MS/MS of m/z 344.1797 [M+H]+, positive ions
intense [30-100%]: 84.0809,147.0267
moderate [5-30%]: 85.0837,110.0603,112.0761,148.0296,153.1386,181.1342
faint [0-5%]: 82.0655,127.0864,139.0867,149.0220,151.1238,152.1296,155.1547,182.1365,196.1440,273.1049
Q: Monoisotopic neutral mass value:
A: 343.1718
Q: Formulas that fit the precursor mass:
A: C15H28ClF2NO3 (-0.4 ppm), C19H25N3OS (+1.7 ppm), C10H24F2N7O2P (+7.9 ppm); 41 CHNOPSFCl formulas within 10 ppm
Q: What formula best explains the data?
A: C19H25N3OS
Q: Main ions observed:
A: 181.1342 C10H17N2O+; 147.0267 C9H7S+; 84.0809 C5H10N+
Q: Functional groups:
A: tertiary amine; urea; benzene ring; piperidine; pyrrolidine; thiophene
Q: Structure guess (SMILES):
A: c1cccc2c(CNC(=O)N3CCCC(N4CCCC4)C3)csc12
Q: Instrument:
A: Bruker timsTOF Pro 2
Q: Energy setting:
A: 40 eV
Q: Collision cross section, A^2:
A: 174.1
